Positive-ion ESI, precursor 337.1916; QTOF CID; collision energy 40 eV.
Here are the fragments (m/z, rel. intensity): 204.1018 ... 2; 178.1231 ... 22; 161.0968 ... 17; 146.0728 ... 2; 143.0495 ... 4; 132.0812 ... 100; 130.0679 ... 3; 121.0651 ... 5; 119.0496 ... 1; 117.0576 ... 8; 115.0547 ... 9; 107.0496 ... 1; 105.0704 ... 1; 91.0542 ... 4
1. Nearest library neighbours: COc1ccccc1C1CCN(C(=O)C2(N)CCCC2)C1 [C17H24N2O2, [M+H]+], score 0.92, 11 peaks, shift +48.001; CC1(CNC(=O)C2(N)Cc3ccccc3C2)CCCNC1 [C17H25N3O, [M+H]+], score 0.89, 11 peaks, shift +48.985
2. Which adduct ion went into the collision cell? [M+H]+
3. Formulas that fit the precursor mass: C21H24N2O2 (+1.6 ppm), C14H21FN8O (+6.2 ppm), C18H28N2O2S (-8.4 ppm), C14H29N2O5P (+8.7 ppm); 31 CHNOPSFCl formulas within 10 ppm
4. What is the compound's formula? C21H24N2O2
5. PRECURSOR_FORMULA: C21H25N2O2+
6. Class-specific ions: 91.0542 = benzyl/tropylium
7. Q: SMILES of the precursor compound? COc1ccccc1C1CCN(C(=O)C2(N)Cc3ccccc3C2)C1
